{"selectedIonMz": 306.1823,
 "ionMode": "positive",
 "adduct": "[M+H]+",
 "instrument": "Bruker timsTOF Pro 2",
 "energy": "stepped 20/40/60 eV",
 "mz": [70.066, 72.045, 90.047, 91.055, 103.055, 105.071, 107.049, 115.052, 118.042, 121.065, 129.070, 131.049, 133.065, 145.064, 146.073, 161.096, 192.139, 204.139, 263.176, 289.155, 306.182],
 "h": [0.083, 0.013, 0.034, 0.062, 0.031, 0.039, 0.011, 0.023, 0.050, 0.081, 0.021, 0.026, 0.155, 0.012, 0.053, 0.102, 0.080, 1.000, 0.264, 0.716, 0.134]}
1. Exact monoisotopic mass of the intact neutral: 305.1739
2. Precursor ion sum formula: C16H24N3O3+
3. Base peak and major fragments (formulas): 289.155 C16H21N2O3+, 263.176 C15H23N2O2+, 204.139 C13H18NO+, 192.139 C12H18NO+, 161.096 C11H13O+, 133.065 C9H9O+, 121.065 C8H9O+, 70.066 C4H8N+
4. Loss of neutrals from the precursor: H3N (ammonia) to 289.155; CHNO (isocyanic acid) to 263.176
5. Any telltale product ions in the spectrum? 91.055 = benzyl/tropylium
6. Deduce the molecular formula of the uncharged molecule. C16H23N3O3
7. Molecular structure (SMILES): COc1cccc(C2CCN(CCC(=O)NC(N)=O)CC2)c1
